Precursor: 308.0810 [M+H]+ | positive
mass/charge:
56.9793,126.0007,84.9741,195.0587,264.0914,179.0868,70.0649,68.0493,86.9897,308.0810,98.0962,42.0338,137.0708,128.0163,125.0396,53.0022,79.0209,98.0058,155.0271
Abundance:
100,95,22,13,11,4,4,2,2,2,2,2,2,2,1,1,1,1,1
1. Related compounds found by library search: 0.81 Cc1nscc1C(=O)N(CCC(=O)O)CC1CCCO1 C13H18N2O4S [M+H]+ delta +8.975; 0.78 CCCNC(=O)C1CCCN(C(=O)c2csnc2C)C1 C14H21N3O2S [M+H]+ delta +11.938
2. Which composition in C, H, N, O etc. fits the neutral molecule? C12H13N5O3S
3. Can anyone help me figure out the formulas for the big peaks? 264.0914 C11H14N5OS+, 195.0587 C9H11N2OS+, 126.0007 C5H4NOS+
4. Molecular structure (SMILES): Cc1nscc1C(=O)N1CCC(n2cc(C(=O)O)nn2)C1
5. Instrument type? Orbitrap ID-X, MSn scans merged into one pseudo-MS2
6. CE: NCE 15/20/40/60 merged
